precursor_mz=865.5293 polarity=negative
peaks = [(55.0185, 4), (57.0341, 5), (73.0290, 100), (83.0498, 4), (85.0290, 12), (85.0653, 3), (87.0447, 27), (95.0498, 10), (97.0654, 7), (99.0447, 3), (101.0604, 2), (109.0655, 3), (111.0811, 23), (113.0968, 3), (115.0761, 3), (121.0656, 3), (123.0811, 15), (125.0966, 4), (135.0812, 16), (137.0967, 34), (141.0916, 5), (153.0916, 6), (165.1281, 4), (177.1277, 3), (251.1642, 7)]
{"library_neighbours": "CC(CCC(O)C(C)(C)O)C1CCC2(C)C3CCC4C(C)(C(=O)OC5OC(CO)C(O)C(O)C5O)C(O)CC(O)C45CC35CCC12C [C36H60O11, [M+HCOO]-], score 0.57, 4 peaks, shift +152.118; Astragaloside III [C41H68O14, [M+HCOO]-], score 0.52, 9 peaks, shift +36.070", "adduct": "[M-H]-", "formula": "C47H78O14", "rdbe": "9", "np_class": "Polyketides; Polyethers; Polyether ionophores", "groups": "carboxylic acid; ketone; alcohol; methoxy", "smiles": "COC1CCC(OC2CC(C3(C)CCC4(CC(O)C(C)C(C(C)C=C(C)C(=O)C(C)CC(C)C(=O)O)O4)O3)OC3(OC(C4OC(O)(CO)C(C)CC4C)CC3C)C2C)OC1C", "name": "Dianemycin", "main_genus": "Streptomyces", "instrument": "Orbitrap ID-X", "collision_energy": "60% (normalized)"}
